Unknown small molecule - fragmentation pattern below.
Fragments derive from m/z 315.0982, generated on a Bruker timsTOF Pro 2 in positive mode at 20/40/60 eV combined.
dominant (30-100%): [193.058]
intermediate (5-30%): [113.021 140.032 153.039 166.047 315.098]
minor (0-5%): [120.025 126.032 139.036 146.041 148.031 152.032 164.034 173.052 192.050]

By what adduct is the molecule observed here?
[M+H]+
exact_mass_neutral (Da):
314.0901
Which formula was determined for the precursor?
C14H17F2N2O2S+
Which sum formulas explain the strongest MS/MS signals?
193.058 C10H7F2N2+, 113.021 C6H3F2+
Assign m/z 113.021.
C6H3F2+
Which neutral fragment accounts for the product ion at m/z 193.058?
C4H10O2S
State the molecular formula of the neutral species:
C14H16F2N2O2S
Note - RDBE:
7
Q: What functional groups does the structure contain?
benzene ring; pyrazole; aryl fluoride
Molecule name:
1-(2,4-difluorophenyl)-3-[(2-methylpropanesulfonyl)methyl]-1H-pyrazole
2D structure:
n1(-c2ccc(F)cc2F)ccc(CS(=O)(=O)CC(C)C)n1
